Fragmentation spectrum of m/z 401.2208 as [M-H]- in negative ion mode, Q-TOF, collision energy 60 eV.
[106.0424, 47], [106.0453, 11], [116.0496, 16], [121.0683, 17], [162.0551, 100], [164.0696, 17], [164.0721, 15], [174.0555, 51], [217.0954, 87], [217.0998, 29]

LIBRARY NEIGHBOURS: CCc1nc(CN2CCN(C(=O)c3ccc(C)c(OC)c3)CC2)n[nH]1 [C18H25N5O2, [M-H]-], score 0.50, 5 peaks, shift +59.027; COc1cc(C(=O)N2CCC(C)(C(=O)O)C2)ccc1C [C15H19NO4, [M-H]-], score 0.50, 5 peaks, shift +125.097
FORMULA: C21H30N4O4
GROUPS: amide; lactam; methoxy; urea; benzene ring; piperazine
SMILES: c1cc(C)c(OC)cc1C(=O)N1CCN(C(=O)NC2CC(=O)N(CCC)C2)CC1
NAME: 4-(3-methoxy-4-methylbenzoyl)-N-(5-oxo-1-propylpyrrolidin-3-yl)piperazine-1-carboxamide
